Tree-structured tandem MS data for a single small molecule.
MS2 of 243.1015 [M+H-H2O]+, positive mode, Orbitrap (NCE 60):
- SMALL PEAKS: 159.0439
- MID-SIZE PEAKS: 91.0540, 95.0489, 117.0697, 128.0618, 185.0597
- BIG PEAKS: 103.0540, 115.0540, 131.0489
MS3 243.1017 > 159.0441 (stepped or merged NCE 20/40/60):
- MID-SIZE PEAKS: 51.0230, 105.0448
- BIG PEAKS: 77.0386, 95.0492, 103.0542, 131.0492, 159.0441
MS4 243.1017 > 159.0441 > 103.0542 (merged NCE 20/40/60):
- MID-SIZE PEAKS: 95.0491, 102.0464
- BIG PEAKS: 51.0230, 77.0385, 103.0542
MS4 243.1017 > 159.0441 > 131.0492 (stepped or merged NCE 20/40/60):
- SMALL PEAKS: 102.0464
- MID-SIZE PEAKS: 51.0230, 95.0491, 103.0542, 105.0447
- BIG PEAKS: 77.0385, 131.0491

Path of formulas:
C15H15O3+ -(C5H8O)-> C10H7O2+ -(C2O2)-> C8H7+
C15H15O3+ -(C5H8O)-> C10H7O2+ -(CO)-> C9H7O+
1. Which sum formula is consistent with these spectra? C15H16O4
2. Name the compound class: Coumarins and derivatives
3. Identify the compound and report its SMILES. c1(OC)ccc2ccc(=O)oc2c1CC(O)C(=C)C
4. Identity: Auraptenol
5. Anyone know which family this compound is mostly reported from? Rutaceae
